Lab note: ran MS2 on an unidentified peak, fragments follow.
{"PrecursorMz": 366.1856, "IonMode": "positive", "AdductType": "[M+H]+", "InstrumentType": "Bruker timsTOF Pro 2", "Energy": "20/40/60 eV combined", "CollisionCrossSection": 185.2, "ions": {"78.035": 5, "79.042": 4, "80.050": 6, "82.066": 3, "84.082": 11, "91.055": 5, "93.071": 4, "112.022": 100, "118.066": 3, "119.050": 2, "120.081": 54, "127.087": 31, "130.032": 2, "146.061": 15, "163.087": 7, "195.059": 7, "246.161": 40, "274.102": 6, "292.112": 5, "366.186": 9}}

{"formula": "C18H27N3O3S", "smiles": "CC(C)(C)S(=O)(=O)N1CCC(NC(=O)N2Cc3ccccc3C2)CC1", "name": "N-[1-(2-methylpropane-2-sulfonyl)piperidin-4-yl]-2,3-dihydro-1H-isoindole-2-carboxamide"}
